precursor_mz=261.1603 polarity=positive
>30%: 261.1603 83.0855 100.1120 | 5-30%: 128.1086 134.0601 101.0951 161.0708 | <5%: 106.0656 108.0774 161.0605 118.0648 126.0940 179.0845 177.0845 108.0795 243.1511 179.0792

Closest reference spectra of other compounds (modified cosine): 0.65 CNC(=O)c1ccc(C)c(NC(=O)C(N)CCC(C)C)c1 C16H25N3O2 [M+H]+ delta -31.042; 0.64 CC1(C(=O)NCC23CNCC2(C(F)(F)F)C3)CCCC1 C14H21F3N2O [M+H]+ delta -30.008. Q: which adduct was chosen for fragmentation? [M+H-CH3OH]+. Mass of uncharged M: 292.1787. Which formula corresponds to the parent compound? C16H24N2O3. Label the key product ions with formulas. 128.1086 C7H14NO+; 100.1120 C6H14N+; 83.0855 C6H11+. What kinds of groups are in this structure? amide, methoxy, benzene ring. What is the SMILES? O=C(NC(CCCC)COC)C(=O)Nc1ccccc1C. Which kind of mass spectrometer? Bruker timsTOF Pro 2. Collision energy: 20 eV. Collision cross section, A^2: 167.4.
